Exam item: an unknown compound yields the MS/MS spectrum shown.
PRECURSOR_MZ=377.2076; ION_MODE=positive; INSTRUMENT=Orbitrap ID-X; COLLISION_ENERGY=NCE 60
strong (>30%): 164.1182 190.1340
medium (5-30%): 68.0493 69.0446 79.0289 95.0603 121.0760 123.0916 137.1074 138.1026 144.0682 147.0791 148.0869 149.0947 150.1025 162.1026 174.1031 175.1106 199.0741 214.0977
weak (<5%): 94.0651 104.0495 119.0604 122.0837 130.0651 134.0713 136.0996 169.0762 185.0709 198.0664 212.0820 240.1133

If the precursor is [M+H]+, then M = 377.2076 - 1.0073 = 376.2003 Da.
At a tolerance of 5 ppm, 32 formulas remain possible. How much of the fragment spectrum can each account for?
C21H24N6O -2.2 ppm, 98%
C13H26ClFN10 -3.0 ppm, 97%
C14H29N6O4P +4.1 ppm, 90%
Parsimony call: C21H24N6O (-2.2 ppm, RDBE 13) beats C13H26ClFN10, which covers the fragments equally but needs more heteroatom kinds.
Fragment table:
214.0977 C12H12N3O+, loss of C9H13N3
199.0741 C11H9N3O+, loss of C10H16N3
190.1340 C11H16N3+, loss of C10H9N3O
164.1182 C9H14N3+, loss of C12H11N3O
149.0947 C8H11N3+, loss of C13H14N3O
148.0869 C8H10N3+, loss of C13H15N3O
147.0791 C8H9N3+, loss of C13H16N3O
121.0760 C7H9N2+, loss of C14H16N4O
79.0289 C4H3N2+, loss of C17H22N4O
Bond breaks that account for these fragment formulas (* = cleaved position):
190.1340 *CCN(CC*)c1ccnc(C(C)C)n1
121.0760 *c1ccnc(C(C)C)n1
79.0289 *c1ccnc(*)n1
Final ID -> CC(C)c1nccc(N2CCN(c3cc(=O)[nH]nc3-c3ccccc3)CC2)n1 | C21H24N6O
